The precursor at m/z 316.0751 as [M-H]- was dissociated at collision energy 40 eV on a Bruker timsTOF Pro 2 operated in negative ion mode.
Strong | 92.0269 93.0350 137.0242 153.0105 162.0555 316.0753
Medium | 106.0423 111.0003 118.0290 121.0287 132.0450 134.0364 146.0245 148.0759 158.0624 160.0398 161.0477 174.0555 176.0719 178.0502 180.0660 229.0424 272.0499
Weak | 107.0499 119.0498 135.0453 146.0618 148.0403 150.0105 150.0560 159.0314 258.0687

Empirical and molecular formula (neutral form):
C17H16ClNO3
Functional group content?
amide; phenol; benzene ring; morpholine; aryl chloride
Give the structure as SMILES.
O=C(c1cccc(O)c1)N1CCOC(c2ccc(Cl)cc2)C1
